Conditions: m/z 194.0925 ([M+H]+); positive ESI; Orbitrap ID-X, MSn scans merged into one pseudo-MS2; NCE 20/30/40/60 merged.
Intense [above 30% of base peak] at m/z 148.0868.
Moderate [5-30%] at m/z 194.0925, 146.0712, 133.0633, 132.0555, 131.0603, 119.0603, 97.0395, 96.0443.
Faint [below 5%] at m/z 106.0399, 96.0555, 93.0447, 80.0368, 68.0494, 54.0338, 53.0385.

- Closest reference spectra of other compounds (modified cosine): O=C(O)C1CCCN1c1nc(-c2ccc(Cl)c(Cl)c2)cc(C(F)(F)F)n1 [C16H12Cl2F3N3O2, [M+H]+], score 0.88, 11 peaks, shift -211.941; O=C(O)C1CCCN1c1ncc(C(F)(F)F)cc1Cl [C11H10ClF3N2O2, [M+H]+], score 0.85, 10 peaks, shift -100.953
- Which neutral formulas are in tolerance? C9H11N3O2 (+0.5 ppm)
- Identify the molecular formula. C9H11N3O2
- Precursor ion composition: C9H12N3O2+
- What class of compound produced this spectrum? Organic acids and derivatives / Carboxylic acids and derivatives
- Structure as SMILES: O=C(O)C1CCCN1c1ncccn1
